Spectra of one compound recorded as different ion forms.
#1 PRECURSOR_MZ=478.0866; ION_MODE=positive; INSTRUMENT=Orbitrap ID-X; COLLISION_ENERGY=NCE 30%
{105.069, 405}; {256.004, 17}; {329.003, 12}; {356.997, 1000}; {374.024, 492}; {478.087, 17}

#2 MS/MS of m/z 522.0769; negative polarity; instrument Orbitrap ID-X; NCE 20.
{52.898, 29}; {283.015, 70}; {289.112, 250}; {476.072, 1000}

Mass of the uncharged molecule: 477.0793 from 478.0866 as [M+H]+, 477.0787 from 522.0769 as [M+HCOO]-.
FORMULA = C21H21Cl2N5O2S
FRAGMENTS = from the [M+HCOO]- precursor, 476.072 C21H20Cl2N5O2S-
SMILES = c1(C(C)NC(=O)CSc2nnc(CC(=O)Nc3ccc(Cl)c(Cl)c3)n2C)ccccc1
